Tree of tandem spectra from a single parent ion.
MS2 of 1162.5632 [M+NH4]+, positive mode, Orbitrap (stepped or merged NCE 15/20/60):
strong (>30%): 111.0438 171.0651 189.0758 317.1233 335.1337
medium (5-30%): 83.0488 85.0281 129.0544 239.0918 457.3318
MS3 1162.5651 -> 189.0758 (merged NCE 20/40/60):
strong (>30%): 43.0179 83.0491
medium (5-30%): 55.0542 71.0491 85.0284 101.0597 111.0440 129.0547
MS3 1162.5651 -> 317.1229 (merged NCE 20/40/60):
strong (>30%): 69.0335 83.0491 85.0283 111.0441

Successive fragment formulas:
C55H88NO25+ -(C47H75NO20)-> C8H13O5+
C55H88NO25+ -(C41H67NO17)-> C14H21O8+
Suggest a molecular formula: C55H84O25
Compound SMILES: CC(=O)OC1C(C)OC(OC(=O)C23CCC(C)(C)CC2C2=CCC4C5(C)CC(O)C(OC6OC(C(=O)O)C(O)C(O)C6O)C(C)(C(=O)O)C5CCC4(C)C2(C)CC3)C(OC2OC(C)C(O)C(O)C2O)C1OC1OCC(O)(CO)C1O
